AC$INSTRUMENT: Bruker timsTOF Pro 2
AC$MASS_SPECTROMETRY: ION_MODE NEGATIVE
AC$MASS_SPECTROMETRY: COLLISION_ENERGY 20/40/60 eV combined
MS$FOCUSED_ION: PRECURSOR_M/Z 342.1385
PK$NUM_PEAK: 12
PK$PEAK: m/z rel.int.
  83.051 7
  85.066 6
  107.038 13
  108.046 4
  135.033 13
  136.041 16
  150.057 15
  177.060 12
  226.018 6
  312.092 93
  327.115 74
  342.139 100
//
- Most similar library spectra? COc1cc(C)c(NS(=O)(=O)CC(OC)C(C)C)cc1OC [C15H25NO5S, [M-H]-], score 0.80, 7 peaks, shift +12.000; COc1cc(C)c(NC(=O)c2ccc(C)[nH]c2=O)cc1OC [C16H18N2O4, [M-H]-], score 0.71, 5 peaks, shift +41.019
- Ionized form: [M-H]-
- Mass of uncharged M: 343.1453
- Candidate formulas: C16H25NO5S (+1.3 ppm), C16H22FNO6 (+7.8 ppm), C13H27Cl2N3O3 (+8.2 ppm); 49 CHNOPSFCl formulas within 10 ppm
- Based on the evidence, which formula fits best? C16H25NO5S
- Any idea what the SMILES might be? COc1cc(C)c(NS(=O)(=O)CCOCC2CCC2)cc1OC
